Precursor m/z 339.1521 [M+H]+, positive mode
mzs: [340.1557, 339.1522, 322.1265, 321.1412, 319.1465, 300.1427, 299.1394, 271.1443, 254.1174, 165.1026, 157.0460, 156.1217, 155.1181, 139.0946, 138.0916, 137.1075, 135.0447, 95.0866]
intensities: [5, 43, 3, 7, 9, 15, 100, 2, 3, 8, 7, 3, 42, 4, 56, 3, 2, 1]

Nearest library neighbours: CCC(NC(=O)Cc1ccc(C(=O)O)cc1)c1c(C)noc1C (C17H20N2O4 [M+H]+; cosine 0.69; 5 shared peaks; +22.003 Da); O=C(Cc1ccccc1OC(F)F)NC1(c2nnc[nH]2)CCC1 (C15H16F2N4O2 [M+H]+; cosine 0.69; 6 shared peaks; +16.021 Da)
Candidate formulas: C17H20F2N2O3 (+1.8 ppm), C14H25Cl2FN4 (+2.3 ppm), C16H25ClF2O3 (-3.6 ppm), C21H23O2P (+3.7 ppm), C17H20F6 (-6.2 ppm); 50 CHNOPSFCl formulas within 10 ppm
Top-ranked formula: C17H20F2N2O3
Fragment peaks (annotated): 319.1465 C17H20FN2O3+, 299.1394 C17H19N2O3+, 165.1026 C9H13N2O+, 155.1181 C8H15N2O+, 138.0916 C8H12NO+
Which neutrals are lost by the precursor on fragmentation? FH (hydrogen fluoride) to 319.1465
Elucidated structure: O=C(Cc1ccccc1OC(F)F)NC1CCC(=O)NC12CCC2
MS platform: Bruker timsTOF Pro 2
Energy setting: 20 eV
Collision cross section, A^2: 171.2
